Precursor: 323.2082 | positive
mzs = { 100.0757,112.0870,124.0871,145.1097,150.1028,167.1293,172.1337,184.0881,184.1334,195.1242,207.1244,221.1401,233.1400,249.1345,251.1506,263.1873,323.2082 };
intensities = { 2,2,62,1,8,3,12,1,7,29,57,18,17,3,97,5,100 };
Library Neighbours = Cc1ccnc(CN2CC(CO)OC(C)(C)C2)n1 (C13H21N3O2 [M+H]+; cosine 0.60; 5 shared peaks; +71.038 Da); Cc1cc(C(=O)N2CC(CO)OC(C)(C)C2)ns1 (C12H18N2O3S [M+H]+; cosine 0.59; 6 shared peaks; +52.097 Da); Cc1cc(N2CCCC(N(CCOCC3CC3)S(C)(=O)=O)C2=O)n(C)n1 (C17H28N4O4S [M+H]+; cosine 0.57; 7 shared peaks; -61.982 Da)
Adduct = [M+H]+
Formula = C16H26N4O3
Precursor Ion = C16H27N4O3+
Groups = lactam, alcohol, tertiary amine, morpholine, pyrazole
Smiles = Cc1cc(N2CCC(N3CC(CO)OC(C)(C)C3)C2=O)n(C)n1
Instrument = Orbitrap ID-X
Collision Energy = 20% (normalized)
